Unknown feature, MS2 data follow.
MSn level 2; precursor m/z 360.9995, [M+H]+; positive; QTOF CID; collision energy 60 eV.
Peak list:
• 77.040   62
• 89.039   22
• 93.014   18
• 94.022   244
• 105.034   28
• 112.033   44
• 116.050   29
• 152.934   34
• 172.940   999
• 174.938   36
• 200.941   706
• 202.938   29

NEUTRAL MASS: 359.9910
FORMULA: C16H10BrFN2O2
SMILES: O=C(Nc1cc(-c2ccccc2)on1)c1cc(F)ccc1Br
